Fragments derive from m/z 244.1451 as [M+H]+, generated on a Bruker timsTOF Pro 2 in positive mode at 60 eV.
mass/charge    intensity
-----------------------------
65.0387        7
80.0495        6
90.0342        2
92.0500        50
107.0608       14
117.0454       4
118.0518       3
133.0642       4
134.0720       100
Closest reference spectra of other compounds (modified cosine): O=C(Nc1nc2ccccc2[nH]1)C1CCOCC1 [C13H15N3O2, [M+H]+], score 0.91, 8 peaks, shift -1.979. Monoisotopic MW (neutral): 243.1372. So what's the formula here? C14H17N3O. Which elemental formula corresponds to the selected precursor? C14H18N3O+. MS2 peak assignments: 134.0720 C7H8N3+; 117.0454 C7H5N2+. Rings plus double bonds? 8. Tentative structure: C1(n2c(NC(C)=O)nc3ccccc32)CCCC1.
